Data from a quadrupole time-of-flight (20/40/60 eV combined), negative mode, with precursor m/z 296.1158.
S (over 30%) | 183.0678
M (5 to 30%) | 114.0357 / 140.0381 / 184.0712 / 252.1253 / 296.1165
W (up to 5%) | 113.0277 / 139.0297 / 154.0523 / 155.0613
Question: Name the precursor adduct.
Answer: [M-H]-
Question: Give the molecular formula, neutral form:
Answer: C15H15N5O2
Question: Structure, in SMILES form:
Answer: O=C(O)C1CCCN1c1nn2c(C)nnc2c2ccccc12
